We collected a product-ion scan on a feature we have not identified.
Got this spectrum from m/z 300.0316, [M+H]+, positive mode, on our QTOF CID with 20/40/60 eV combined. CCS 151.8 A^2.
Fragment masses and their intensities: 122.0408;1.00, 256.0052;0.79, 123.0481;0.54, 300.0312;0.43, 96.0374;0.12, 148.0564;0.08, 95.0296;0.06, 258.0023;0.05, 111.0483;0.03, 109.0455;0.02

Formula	C10H9F4NO3S
Smiles	O=S(=O)(c1cc(F)ccc1N1CC(O)C1)C(F)(F)F
Name	1-(4-fluoro-2-trifluoromethanesulfonylphenyl)azetidin-3-ol
